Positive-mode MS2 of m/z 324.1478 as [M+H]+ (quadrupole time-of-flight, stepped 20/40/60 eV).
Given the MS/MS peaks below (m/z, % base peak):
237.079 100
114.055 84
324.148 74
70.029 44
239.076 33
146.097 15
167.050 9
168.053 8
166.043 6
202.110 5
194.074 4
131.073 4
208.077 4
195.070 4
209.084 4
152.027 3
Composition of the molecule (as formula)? C16H22ClN3O2. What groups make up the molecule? aniline nitrogen, urea, benzene ring, piperazine, morpholine, aryl chloride. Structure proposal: Cc1ccc(N2CCN(C(=O)N3CCOCC3)CC2)cc1Cl.
